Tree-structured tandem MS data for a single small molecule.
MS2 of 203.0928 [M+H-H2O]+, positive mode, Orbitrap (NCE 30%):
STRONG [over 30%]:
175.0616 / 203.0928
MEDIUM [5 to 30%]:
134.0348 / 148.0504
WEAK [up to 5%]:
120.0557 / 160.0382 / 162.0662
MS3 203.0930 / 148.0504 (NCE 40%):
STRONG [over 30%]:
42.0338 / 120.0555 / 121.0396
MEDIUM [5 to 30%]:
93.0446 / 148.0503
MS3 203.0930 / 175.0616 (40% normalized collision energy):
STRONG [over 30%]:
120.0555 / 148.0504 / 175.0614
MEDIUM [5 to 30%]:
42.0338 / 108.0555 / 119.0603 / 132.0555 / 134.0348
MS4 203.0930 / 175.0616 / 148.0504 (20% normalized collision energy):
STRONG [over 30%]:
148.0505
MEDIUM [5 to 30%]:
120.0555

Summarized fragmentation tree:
C10H11N4O+, minus C3H5N gives C7H6N3O+
C10H11N4O+, minus C2H4 gives C8H7N4O+, minus CHN gives C7H6N3O+
FORMULA	C10H12N4O2
SMILES	CCn1cc(C(=O)O)c(-c2cnn(C)c2)n1
